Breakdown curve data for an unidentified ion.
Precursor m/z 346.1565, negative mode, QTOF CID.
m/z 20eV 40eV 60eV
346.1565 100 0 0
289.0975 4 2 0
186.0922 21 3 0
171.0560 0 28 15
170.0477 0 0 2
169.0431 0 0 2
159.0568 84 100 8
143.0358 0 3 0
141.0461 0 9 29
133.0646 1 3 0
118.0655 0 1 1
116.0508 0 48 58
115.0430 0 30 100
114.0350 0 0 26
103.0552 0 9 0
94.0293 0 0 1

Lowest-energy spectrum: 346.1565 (C21H20N3O2-) on top. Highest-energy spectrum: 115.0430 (C8H5N-) on top.
ADDUCT	[M-H]-
FRAGMENTS	186.0922 C12H12NO-, 171.0560 C10H7N2O-, 159.0568 C9H7N2O-, 141.0461 C9H5N2-, 116.0508 C8H6N-, 115.0430 C8H5N-, 114.0350 C8H4N-
FORMULA	C21H21N3O2
SMILES	C1CC1NC(=O)C(Cc1ccccc1)NC(=O)c1ccc2cc[nH]c2c1
